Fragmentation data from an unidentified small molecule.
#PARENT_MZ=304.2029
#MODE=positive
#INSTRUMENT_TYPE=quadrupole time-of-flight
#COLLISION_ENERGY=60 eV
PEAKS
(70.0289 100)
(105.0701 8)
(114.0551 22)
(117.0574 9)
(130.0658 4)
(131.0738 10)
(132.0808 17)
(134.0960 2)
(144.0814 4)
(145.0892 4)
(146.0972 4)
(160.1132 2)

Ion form [M+H]+; neutral M computed as 304.2029 - 1.0073 = 303.1956.
Within 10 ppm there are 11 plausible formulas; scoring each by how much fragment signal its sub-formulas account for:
C14H26FN3O3 -0.6 ppm, 66%
C15H30NO3P -2.3 ppm, 66%
C17H25N3O2 +3.1 ppm, 100%
C10H22FN9O +8.2 ppm, 85%
C12H23F2N7 -8.8 ppm, 71%
Final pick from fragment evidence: C17H25N3O2, at +3.1 ppm, RDBE 7.
Proposed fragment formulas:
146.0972 C10H12N+, loss of C7H14N2O2
145.0892 C10H11N+, loss of C7H15N2O2
132.0808 C9H10N+, loss of C8H16N2O2
131.0738 C9H9N+, loss of C8H17N2O2
130.0658 C9H8N+, loss of C8H18N2O2
117.0574 C8H7N+, loss of C9H19N2O2
114.0551 C5H8NO2+, loss of C12H18N2
105.0701 C8H9+, loss of C9H17N3O2
70.0289 C3H4NO+, loss of C14H22N2O
Cleavage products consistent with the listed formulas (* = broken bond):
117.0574 *N(*)c1c(C)cccc1C
114.0551 *C(=O)N1CCOCC1
105.0701 *c1c(C)cccc1C
Hence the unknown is Cc1cccc(C)c1N1CCN(C(=O)N2CCOCC2)CC1, corresponding to C17H25N3O2.
